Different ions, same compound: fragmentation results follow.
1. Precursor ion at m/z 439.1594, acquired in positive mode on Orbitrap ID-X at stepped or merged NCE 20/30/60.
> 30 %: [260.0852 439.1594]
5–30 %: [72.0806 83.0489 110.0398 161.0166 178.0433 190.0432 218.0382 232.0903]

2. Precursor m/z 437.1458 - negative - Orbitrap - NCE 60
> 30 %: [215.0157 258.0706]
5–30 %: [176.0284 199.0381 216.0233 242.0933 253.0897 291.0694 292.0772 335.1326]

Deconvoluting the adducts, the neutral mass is 438.1521 from 439.1594 as [M+H]+, 438.1531 from 437.1458 as [M-H]-.
1. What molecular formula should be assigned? C23H23FN4O2S
2. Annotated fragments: from the [M-H]- precursor, 335.1326 C19H19N4S-, 258.0706 C13H12N3OS-, 216.0233 C10H6N3OS-, 215.0157 C10H5N3OS-, 176.0284 C8H6N3S-
3. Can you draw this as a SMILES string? N1=C(SC(CC)C(=O)Nc2ccc(F)cc2)N2C(=O)C(C(C)C)N=C2c2ccccc21
